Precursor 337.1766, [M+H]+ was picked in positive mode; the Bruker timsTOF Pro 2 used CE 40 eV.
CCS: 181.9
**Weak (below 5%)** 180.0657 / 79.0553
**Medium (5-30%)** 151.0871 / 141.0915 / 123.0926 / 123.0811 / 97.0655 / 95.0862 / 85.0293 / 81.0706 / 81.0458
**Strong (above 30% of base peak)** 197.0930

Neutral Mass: 336.1685
Precursor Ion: C17H25N2O5+
Fragments: 197.0930 C9H13N2O3+; 151.0871 C8H11N2O+; 123.0926 C7H11N2+; 123.0811 C8H11O+; 97.0655 C6H9O+; 95.0862 C7H11+; 85.0293 C4H5O2+; 81.0706 C6H9+
Formula: C17H24N2O5
Rdbe: 7
Groups: carboxylic acid, amide, piperidine
Smiles: O=C(O)c1cc(C2CCN(C(=O)CCC3CCCCO3)CC2)no1
Name: 3-{1-[3-(oxan-2-yl)propanoyl]piperidin-4-yl}-1,2-oxazole-5-carboxylic acid
